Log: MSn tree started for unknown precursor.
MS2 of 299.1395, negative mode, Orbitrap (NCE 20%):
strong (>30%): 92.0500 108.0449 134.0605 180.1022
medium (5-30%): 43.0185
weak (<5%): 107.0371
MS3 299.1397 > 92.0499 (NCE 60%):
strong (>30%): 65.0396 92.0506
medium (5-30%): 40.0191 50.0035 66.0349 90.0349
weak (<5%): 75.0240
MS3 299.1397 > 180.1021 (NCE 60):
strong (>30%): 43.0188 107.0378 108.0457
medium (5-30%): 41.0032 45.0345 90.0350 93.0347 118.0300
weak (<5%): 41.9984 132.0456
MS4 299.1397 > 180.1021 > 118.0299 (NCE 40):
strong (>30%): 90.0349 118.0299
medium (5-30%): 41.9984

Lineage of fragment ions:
C17H19N2O3- -(C11H13NO3)-> C6H6N-
C17H19N2O3- -(C7H5NO)-> C10H14NO2- -(C3H10O)-> C7H4NO-
1. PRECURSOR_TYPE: [M-H]-
2. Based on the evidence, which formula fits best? C17H20N2O3
3. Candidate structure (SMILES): CCOCCOc1ccccc1NC(=O)Nc1ccccc1
